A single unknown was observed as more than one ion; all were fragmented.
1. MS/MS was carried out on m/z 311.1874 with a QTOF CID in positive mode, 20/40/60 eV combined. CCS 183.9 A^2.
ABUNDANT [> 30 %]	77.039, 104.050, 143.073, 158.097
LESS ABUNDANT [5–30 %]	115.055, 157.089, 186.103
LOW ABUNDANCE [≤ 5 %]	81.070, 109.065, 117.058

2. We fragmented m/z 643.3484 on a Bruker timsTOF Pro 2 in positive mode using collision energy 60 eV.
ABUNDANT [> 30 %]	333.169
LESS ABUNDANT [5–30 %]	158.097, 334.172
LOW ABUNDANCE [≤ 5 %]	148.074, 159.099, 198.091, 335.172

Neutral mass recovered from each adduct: 310.1801 from 311.1874 as [M+H]+; 310.1796 from 643.3484 as [2M+Na]+.
FORMULA: C18H22N4O
FRAGMENTS: from the [2M+Na]+ precursor, 333.169 C18H22N4NaO+
SMILES: C12CCCC1C2C(=O)NC(C)(C)c1cn(-c2ccccc2)nn1
NAME: N-[2-(1-phenyl-1H-1,2,3-triazol-4-yl)propan-2-yl]bicyclo[3.1.0]hexane-6-carboxamide
